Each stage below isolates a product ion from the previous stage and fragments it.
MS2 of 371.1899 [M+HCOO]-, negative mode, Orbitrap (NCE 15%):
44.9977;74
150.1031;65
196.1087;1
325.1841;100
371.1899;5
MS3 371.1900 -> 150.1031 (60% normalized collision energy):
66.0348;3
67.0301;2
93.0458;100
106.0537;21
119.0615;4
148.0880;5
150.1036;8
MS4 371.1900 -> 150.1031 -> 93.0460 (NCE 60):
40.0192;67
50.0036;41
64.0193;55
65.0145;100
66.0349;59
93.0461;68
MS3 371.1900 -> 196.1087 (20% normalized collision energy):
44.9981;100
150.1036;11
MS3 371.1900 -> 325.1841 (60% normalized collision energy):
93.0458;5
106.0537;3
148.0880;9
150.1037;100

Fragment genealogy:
C17H25F2N4O3- -(C9H13F2NO3)-> C8H12N3- -(C3H7N)-> C5H5N2-
C17H25F2N4O3- -(CH2O2)-> C16H23F2N4O-
Q: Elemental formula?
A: C16H24F2N4O
Q: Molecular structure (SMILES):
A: C1CN(C(=O)NCC2CCCCC2(F)F)CCC1c1cnc[nH]1
